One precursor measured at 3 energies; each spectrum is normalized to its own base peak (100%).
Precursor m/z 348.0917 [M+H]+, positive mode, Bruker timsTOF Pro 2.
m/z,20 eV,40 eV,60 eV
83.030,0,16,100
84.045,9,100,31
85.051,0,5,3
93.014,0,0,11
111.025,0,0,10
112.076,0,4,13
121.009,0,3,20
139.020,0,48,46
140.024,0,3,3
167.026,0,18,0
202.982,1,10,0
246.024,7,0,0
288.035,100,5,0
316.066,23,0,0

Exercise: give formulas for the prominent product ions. 316.066 C13H15FNO5S+; 288.035 C11H11FNO5S+; 202.982 C7H4FO4S+; 139.020 C7H4FO2+; 121.009 C7H2FO+; 112.076 C6H10NO+; 93.014 C6H2F+; 84.045 C4H6NO+
Anyone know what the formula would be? C14H18FNO6S
Annotated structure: COCCC1COCCN1S(=O)(=O)c1ccc(C(=O)O)c(F)c1
